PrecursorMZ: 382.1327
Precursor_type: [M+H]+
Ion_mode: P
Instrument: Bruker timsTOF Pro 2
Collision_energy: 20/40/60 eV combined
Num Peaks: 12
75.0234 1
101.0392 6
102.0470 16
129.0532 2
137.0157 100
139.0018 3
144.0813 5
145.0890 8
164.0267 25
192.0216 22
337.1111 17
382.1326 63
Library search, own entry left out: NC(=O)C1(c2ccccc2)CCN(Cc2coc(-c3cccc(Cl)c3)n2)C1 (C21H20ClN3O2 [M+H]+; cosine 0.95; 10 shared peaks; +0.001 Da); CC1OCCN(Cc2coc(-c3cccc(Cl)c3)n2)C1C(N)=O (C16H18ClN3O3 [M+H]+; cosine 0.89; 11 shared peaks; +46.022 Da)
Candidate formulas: C10H21FN9O2PS (-1.7 ppm), C21H20ClN3O2 (+2.7 ppm), C13H21ClF5N3O2 (+3.1 ppm), C16H26ClFNO4P (-4.7 ppm), C24H16FN3O (-6.1 ppm); 114 CHNOPSFCl formulas within 10 ppm
Formula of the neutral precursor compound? C21H20ClN3O2
Candidate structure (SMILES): NC(=O)C1(c2ccccc2)CCN(Cc2coc(-c3ccc(Cl)cc3)n2)C1
Compound: 1-{[2-(4-chlorophenyl)-1,3-oxazol-4-yl]methyl}-3-phenylpyrrolidine-3-carboxamide
